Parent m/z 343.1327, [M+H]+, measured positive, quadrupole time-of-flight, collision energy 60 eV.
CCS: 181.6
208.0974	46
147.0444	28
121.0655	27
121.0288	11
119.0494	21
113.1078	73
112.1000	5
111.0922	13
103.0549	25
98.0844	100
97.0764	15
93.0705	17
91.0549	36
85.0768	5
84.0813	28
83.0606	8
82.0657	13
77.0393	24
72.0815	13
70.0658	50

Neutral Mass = 342.1249
Candidate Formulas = C14H28FO2PS2 (+0.5 ppm), C15H22N2O5S (+1.4 ppm), C17H19N4O2P (+2.5 ppm), C17H24Cl2N2O (-3.3 ppm), C14H25Cl2FN2O2 (-6.7 ppm); 75 CHNOPSFCl formulas within 10 ppm
Formula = C15H22N2O5S
Diagnostic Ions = 77.0393 = phenyl
Smiles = CC1CN(CCOc2cccc(C(=O)O)c2)CCN1S(C)(=O)=O
